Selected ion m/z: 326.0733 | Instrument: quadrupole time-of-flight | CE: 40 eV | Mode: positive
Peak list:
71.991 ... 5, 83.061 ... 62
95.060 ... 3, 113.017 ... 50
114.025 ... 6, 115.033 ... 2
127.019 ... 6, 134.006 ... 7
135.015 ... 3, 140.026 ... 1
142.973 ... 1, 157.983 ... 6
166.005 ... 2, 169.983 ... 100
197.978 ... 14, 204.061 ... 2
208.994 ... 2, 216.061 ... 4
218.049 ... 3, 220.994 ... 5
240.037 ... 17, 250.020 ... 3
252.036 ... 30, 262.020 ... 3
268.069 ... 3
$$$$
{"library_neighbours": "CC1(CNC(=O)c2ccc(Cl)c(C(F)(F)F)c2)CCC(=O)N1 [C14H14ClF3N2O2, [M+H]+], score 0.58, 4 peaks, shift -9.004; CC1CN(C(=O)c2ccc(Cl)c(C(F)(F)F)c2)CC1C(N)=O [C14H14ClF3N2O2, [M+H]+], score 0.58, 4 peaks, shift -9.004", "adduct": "[M+H]+", "formula": "C14H16ClN3O2S", "rdbe": "8", "groups": "amide, benzene ring, imidazole, aryl chloride", "smiles": "CCOCC(=O)Nc1cc(Cl)ccc1Sc1nccn1C"}
